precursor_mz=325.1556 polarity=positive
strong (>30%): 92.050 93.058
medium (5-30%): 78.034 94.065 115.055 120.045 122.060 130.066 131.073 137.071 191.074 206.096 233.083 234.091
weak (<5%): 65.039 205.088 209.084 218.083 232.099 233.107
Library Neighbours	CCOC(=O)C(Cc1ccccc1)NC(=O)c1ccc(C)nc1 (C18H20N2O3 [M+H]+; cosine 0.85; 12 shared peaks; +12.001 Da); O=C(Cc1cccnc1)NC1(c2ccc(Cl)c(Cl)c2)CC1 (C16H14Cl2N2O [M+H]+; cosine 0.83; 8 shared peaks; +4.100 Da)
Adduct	[M+H]+
Candidate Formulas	C9H21FN8O2S (-2.8 ppm), C19H20N2O3 (+2.9 ppm), C9H18F2N8O3 (+4.1 ppm), C13H22F2N2O5 (-4.2 ppm); 42 CHNOPSFCl formulas within 10 ppm
Formula	C19H20N2O3
Groups	ester; amide; benzene ring; pyridine
Smiles	CCOC(=O)C1(NC(=O)c2ccc(C)nc2)Cc2ccccc2C1
Instrument	Bruker timsTOF Pro 2
Collision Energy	60 eV
Ccs	187.7
